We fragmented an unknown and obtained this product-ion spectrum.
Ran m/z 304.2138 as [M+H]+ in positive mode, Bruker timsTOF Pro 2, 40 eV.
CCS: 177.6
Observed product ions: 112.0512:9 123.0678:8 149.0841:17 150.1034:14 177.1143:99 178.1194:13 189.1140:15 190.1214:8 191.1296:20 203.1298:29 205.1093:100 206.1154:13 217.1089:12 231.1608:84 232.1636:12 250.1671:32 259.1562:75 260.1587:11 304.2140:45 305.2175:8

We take [M+H]+, so the intact neutral weighs 304.2138 - 1.0073 = 303.2065 Da.
The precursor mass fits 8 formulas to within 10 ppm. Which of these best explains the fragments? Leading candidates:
C13H26FN5O2 -1.7 ppm, 6%
C16H25N5O +2.0 ppm, 90%
C16H33NS2 +3.6 ppm, 38%
C15H29NO5 +6.4 ppm, 18%
Since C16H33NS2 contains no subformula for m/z 177.1143, and C16H25N5O yields C9H13N4+, the latter is preferred.
Since C16H25N5O explains more fragment intensity than any rival, it was chosen (+2.0 ppm, RDBE 7).
Assign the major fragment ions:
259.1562 C14H19N4O+, loss of dimethylamine or ethylamine (C2H7N)
250.1671 C12H20N5O+, loss of C4H6
231.1608 C13H19N4+, loss of C3H7NO
205.1093 C10H13N4O+, loss of C6H13N
203.1298 C11H15N4+, loss of C5H11NO
191.1296 C10H15N4+, loss of C6H11NO
189.1140 C10H13N4+, loss of C6H13NO
177.1143 C9H13N4+, loss of C7H13NO
149.0841 C7H9N4+, loss of C9H17NO
Which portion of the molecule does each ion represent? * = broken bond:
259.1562 *C(=O)C1CCCN(c2cc(NCC3CC3)ncn2)C1
250.1671 *Nc1cc(N2CCCC(C(=O)N(C)C)C2)ncn1
231.1608 *C1CCCN(c2cc(NCC3CC3)ncn2)C1
205.1093 *Nc1cc(N2CCCC(C(*)=O)C2)ncn1
Result: 1-{6-[(cyclopropylmethyl)amino]pyrimidin-4-yl}-N,N-dimethylpiperidine-3-carboxamide | C16H25N5O | CN(C)C(=O)C1CCCN(c2cc(NCC3CC3)ncn2)C1
